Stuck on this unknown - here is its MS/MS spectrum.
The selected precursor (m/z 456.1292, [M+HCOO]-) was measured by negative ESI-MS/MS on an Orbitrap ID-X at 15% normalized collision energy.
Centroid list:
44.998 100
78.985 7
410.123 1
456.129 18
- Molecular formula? C17H24F3NO5S
- Canonical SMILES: CN(C1c2cc(OCCCC(F)(F)F)ccc2OC(C)(C)C1O)S(C)(=O)=O
